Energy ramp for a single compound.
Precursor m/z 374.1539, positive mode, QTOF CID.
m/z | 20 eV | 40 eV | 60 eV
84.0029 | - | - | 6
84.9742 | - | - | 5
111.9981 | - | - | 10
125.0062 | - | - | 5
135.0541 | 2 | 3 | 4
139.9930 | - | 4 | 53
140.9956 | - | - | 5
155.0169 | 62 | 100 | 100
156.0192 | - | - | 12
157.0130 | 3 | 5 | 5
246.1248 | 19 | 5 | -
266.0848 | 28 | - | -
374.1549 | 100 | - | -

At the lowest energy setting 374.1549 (C19H24N3O3S+) is the base peak; at the highest, 155.0169 (C7H7O2S+) is.
Q: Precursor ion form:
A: [M+H]+
Q: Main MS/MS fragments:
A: 266.0848 C13H16NO3S+, 246.1248 C13H16N3O2+, 155.0169 C7H7O2S+
Q: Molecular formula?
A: C19H23N3O3S
Q: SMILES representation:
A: O(C)c1cc(C)sc1C(=O)N1CCCC(C(=O)Nc2ccc(C)cn2)C1
Q: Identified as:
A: 1-(3-methoxy-5-methylthiophene-2-carbonyl)-N-(5-methylpyridin-2-yl)piperidine-3-carboxamide
